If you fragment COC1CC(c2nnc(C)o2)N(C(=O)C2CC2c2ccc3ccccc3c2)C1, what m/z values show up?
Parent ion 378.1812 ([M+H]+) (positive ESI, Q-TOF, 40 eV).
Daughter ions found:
M/Z,rel_int,assignment
100.0760,16.6,C5H10NO+
151.0550,2.2,C12H7+
152.0628,9.9,C12H8+
165.0709,7.8,C13H9+
166.0788,5.0,C13H10+
167.0865,100.0,C13H11+
176.0628,2.9,C14H8+
177.0708,64.5,C14H9+
194.0735,7.7,
195.0815,81.0,C14H11O+
CCS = 198.9
